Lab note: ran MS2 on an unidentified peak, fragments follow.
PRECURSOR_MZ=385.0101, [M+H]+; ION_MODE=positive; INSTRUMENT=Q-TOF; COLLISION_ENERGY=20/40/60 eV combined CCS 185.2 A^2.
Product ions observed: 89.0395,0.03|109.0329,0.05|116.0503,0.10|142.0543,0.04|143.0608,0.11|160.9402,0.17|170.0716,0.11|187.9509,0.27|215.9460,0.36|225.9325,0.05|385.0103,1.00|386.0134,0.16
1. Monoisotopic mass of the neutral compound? 384.0022
2. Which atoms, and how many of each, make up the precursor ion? C17H11BrFN4O+
3. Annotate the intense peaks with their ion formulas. 225.9325 C8H2BrFNO+; 143.0608 C9H7N2+
4. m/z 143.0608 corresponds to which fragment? C9H7N2+
5. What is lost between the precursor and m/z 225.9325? C9H9N3
6. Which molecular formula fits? C17H10BrFN4O
7. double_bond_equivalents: 14
8. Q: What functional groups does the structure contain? benzene ring, pyrazole, pyrimidine, aryl fluoride, aryl bromide
9. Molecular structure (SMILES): Fc1cc2ncnc(Oc3ccc(-n4cccn4)cc3)c2cc1Br
10. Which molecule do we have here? 6-bromo-7-fluoro-4-[4-(1H-pyrazol-1-yl)phenoxy]quinazoline
